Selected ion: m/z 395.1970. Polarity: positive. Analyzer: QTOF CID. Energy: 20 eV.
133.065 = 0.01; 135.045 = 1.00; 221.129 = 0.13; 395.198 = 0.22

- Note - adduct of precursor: [M+H]+
- Neutral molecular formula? C23H26N2O4
- Which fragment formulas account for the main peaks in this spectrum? 221.129 C12H17N2O2+, 135.045 C8H7O2+
- What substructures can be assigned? amide; methoxy; benzene ring; piperazine
- Compound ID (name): 2-(3,4-dihydro-2H-1-benzopyran-4-yl)-1-[4-(4-methoxybenzoyl)piperazin-1-yl]ethan-1-one
- Best-matching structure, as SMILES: COc1ccc(C(=O)N2CCN(C(=O)CC3CCOc4ccccc43)CC2)cc1
